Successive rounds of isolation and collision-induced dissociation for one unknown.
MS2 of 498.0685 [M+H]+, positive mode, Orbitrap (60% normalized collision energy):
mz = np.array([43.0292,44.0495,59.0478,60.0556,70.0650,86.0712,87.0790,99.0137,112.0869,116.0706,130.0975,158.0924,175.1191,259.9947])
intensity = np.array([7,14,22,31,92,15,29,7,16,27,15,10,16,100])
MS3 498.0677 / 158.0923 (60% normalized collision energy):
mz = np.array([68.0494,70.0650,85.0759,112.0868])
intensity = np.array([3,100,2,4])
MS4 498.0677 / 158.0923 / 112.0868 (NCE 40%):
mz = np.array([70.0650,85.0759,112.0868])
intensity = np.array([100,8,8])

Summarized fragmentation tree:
C17H20N7O5S3+, minus C11H8N4O3S3 gives C6H12N3O2+, minus CH2O2 gives C5H10N3+
Formula	C17H19N7O5S3
Smiles	NC(N)=NCCCC(NC(=O)c1sccc1NS(=O)(=O)c1cccc2nsnc12)C(=O)O
